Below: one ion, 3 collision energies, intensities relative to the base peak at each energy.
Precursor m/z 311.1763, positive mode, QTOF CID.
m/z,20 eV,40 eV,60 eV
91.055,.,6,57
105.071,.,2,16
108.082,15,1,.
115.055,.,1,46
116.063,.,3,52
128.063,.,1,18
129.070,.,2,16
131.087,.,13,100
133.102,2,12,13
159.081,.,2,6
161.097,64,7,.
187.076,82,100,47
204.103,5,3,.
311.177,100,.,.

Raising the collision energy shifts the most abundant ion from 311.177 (C19H23N2O2+) to 131.087 (C10H11+).
Adduct	[M+H]+
Formula	C19H22N2O2
Name	N-[(1S,3R)-3-(cyanomethyl)cyclopentyl]-3,4,7-trimethyl-1-benzofuran-2-carboxamide
Smiles	Cc1ccc(C)c2c(C)c(C(=O)NC3CCC(CC#N)C3)oc12
